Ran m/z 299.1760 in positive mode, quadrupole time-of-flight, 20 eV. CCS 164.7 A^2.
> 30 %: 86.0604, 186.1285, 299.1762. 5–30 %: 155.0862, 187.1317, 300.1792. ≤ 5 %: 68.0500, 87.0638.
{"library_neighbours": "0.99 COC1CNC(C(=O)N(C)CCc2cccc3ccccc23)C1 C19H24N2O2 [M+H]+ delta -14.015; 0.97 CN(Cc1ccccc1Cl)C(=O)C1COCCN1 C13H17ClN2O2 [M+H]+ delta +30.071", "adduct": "[M+H]+", "neutral_mass": "298.1681", "formula": "C18H22N2O2", "fragments": "186.1285 C13H16N+, 155.0862 C12H11+, 86.0604 C4H8NO+, 68.0500 C4H6N+", "rdbe": "9", "smiles": "CN(CCc1cccc2ccccc12)C(=O)C1CC(O)CN1", "name": "4-hydroxy-N-methyl-N-[2-(naphthalen-1-yl)ethyl]pyrrolidine-2-carboxamide"}
